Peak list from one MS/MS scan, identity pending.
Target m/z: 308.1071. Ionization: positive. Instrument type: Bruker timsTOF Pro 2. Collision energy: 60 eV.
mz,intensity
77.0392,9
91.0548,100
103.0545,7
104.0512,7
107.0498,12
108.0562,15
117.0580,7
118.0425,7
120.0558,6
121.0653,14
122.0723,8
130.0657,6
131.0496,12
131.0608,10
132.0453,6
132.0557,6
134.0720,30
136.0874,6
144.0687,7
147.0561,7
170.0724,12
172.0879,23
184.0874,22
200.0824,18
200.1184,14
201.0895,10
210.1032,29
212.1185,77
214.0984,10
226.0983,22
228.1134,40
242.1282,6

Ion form [M+H]+; neutral M computed as 308.1071 - 1.0073 = 307.0998.
Formula: C14H17N3O3S, +2.5 ppm, RDBE 8 (one of 45 candidates at 10 ppm).
Fragment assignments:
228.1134 C13H14N3O+, loss of CH4O2S
212.1185 C13H14N3+, loss of CH4O3S
210.1032 C13H12N3+, loss of CH6O3S
134.0720 C7H8N3+, loss of C7H10O3S
91.0548 C7H7+, loss of C7H11N3O3S; benzyl/tropylium
Final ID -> COc1ccccc1Cc1nnc2n1CCS(=O)(=O)CC2 | C14H17N3O3S
